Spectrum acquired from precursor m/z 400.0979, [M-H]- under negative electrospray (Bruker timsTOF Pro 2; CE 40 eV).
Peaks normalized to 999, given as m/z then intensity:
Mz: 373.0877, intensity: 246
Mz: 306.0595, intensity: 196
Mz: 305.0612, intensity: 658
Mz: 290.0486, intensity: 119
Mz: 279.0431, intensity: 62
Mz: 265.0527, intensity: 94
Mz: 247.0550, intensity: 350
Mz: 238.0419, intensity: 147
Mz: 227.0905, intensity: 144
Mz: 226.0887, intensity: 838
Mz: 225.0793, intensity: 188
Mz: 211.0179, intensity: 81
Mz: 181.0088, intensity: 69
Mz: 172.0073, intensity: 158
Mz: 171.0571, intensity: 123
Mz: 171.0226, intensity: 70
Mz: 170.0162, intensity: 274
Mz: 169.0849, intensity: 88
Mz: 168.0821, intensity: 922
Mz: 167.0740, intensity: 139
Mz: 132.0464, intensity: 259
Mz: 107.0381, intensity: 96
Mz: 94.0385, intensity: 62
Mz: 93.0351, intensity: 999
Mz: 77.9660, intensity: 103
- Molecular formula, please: C19H19N3O5S
- Translate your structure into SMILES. Cc1noc(NS(=O)(=O)c2ccc(NC(=O)COc3ccccc3)cc2)c1C
